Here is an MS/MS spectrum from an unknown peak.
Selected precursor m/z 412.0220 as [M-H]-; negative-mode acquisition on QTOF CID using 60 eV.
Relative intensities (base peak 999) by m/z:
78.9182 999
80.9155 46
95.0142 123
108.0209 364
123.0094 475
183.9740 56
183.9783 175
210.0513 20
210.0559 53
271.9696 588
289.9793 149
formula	C17H20BrNO4S
smiles	CCOc1ccc(OCC)c(S(=O)(=O)Nc2ccc(Br)cc2C)c1
name	N-(4-bromo-2-methylphenyl)-2,5-diethoxybenzene-1-sulfonamide
